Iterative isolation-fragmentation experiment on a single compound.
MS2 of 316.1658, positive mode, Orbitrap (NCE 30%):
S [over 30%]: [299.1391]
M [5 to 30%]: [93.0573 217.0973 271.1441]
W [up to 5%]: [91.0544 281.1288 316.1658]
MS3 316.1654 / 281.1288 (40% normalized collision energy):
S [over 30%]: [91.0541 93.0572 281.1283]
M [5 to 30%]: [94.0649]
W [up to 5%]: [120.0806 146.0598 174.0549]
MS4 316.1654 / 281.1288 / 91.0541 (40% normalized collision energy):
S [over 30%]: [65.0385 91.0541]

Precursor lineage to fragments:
C17H22N3O3+, minus H5NO gives C17H17N2O2+, minus C10H10N2O2 gives C7H7+
ADDUCT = [M+H]+
FORMULA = C17H21N3O3
SMILES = C1CN(C2CC(=O)N(Cc3ccccc3)C2=O)CCC1C(N)=O
